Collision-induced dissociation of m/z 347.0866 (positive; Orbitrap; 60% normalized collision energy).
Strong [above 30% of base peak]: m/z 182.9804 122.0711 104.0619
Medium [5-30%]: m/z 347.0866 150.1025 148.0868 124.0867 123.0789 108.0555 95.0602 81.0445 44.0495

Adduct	[M+H]+
Formula	C16H19BrN4
Smiles	Brc1ccc(CCN2CCN(c3ccncn3)CC2)cc1
